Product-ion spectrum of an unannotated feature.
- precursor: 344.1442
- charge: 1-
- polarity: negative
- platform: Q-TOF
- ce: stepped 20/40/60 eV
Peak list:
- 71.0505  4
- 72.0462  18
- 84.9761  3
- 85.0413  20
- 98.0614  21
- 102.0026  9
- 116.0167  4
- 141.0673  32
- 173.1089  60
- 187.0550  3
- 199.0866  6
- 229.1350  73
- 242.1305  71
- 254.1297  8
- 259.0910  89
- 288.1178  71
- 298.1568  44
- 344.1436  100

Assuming [M-H]-, subtracting the adduct gives 344.1442 + 1.0073 = 345.1515 Da for the neutral.
Tolerance 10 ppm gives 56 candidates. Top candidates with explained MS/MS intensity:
C10H25ClFN7OS +0.3 ppm, 99%
C9H25FN7O2PS +0.8 ppm, 98%
C18H23N3O2S +1.1 ppm, 100%
C11H20FN9OS +5.6 ppm, 100%
Rather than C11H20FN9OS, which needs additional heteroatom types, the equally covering C18H23N3O2S is selected (+1.1 ppm, RDBE 9).
Peak-by-peak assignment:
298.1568 C17H20N3O2-, loss of CH2S
288.1178 C15H18N3OS-, loss of C3H4O
259.0910 C14H15N2OS-, loss of C4H7NO
242.1305 C14H16N3O-, loss of C4H6OS
229.1350 C14H17N2O-, loss of C4H5NOS
173.1089 C11H13N2-, loss of C7H9NO2S
141.0673 C6H9N2O2-, loss of C12H13NS
Matched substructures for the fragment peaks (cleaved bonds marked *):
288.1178 *N1CSCC1C(=O)NCCc1c[nH]c2cc(C)ccc12
259.0910 *SCC(*)C(=O)NCCc1c[nH]c2cc(C)ccc12
229.1350 *CC(*)C(=O)NCCc1c[nH]c2cc(C)ccc12
173.1089 *NCCc1c[nH]c2cc(C)ccc12
It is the C18H23N3O2S compound drawn as CCC(=O)N1CSCC1C(=O)NCCc1c[nH]c2cc(C)ccc12.
